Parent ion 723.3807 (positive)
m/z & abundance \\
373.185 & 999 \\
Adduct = [2M+Na]+
Formula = C17H26N4O4
Instrument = Bruker timsTOF Pro 2
Collision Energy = 20/40/60 eV combined
Ccs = 269.1
